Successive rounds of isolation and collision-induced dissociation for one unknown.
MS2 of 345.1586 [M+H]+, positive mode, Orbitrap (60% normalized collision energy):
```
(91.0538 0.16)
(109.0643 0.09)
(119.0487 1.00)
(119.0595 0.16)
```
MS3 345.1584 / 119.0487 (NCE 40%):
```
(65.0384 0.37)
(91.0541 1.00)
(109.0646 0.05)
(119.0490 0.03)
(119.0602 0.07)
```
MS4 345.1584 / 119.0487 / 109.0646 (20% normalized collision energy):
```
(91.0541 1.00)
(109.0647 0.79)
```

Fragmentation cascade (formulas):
C22H21N2O2+, minus C14H14N2O gives C8H7O+
- Provide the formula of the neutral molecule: C22H20N2O2
- Which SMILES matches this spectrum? C(=O)(Nc1cccc(NC(=O)c2ccc(C)cc2)c1)c1ccc(C)cc1
